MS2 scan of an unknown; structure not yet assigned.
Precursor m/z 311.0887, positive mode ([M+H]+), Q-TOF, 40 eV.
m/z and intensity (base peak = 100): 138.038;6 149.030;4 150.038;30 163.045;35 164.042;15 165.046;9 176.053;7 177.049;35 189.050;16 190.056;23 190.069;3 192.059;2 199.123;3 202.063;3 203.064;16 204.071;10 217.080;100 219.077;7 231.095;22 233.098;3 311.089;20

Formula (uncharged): C14H18N2O2S2. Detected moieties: aniline nitrogen, benzene ring, pyrrolidine, thiazole. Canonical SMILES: Cc1cccc2nc(N3CCCC3CS(C)(=O)=O)sc12.
